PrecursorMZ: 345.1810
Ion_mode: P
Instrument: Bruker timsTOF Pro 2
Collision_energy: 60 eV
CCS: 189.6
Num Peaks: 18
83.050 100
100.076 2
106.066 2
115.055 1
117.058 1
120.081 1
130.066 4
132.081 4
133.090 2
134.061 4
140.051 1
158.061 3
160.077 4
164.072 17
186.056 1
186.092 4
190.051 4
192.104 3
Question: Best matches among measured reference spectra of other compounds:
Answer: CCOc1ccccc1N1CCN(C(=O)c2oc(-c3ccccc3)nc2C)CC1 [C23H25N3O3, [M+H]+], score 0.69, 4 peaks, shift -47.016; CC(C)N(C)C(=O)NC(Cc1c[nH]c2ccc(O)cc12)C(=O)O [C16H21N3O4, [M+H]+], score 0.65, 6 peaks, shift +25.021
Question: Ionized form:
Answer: [M+H]+
Question: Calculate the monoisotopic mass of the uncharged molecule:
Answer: 344.1736
Question: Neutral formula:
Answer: C19H24N2O4
Question: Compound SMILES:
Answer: N1(C(=O)CCNC(=O)C2CC2C)CCCc2c(C(=O)OC)cccc21
Question: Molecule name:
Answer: methyl 1-{3-[(2-methylcyclopropyl)formamido]propanoyl}-1,2,3,4-tetrahydroquinoline-5-carboxylate
